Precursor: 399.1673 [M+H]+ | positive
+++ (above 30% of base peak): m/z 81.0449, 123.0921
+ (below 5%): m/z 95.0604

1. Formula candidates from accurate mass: C18H24F2N4O2S (+3.1 ppm), C20H31ClN2S2 (-4.3 ppm), C17H26N4O5S (-5.9 ppm), C18H27F4O3P (-8.5 ppm); 124 CHNOPSFCl formulas within 10 ppm
2. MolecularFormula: C18H24F2N4O2S
3. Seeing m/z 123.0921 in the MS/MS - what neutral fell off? C11H14F2N2O2S
4. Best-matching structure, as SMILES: N1(S(=O)(=O)c2cc(F)cc(F)c2)CCCN(Cc2cnn(CCC)c2)CC1
5. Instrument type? Bruker timsTOF Pro 2
6. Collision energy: 60 eV
7. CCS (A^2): 192.3
